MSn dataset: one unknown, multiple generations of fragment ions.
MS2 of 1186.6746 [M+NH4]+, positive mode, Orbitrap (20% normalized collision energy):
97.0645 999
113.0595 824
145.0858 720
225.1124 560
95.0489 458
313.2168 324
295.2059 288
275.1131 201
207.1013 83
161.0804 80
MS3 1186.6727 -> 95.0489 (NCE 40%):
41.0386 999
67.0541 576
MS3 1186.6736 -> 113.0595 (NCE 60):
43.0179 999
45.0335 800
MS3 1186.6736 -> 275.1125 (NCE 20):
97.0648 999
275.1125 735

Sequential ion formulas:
C60H100NO22+ -(C54H93NO21)-> C6H7O+
C60H100NO22+ -(C54H91NO20)-> C6H9O2+
C60H100NO22+ -(C48H81NO15)-> C12H19O7+
FORMULA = C60H96O22
CLASS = Lipids and lipid-like molecules / Steroids and steroid derivatives
SMILES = CC=C(C)C(=O)OC1CC2C(CC=C3CC(OC4CC(OC)C(OC5CC(OC)C(OC6CC(OC)C(OC7CC(OC)C(OC8OC(CO)C(O)C(O)C8O)C(C)O7)C(C)O6)C(C)O5)C(C)O4)CCC32C)C2(O)CCC(C(C)=O)C12C
NAME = Hoodigoside I
